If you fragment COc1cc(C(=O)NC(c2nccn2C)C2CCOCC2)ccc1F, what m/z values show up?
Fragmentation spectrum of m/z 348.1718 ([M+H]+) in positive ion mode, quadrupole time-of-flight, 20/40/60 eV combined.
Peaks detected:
# S [above 30% of base peak]
348.172 [C18H23FN3O3+] 179.119 149.108 [C9H13N2+]
# M [5-30%]
161.108 153.036 [C8H6FO2+] 147.092 133.077 95.061 [C5H7N2+]
Collision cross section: 186.5
